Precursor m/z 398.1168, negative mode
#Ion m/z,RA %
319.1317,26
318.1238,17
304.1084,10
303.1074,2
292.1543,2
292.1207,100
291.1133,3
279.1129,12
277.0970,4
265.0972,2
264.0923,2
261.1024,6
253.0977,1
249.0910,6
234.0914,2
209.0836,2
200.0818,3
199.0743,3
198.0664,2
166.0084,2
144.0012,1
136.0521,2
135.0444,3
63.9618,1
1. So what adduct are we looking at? [M-H]-
2. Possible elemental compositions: C26H16F3N (+1.5 ppm), C9H22F4N7O2PS (+2.8 ppm), C20H21N3O4S (-3.0 ppm), C16H23ClN5O3P (+3.4 ppm); 77 CHNOPSFCl formulas within 5 ppm
3. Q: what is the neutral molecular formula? C20H21N3O4S
4. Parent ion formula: C20H20N3O4S-
5. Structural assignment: COc1cc(C)c(S(=O)(=O)Nc2cccc(-c3ccc(=O)n(C)n3)c2)cc1C
6. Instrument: Orbitrap ID-X
7. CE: NCE 60
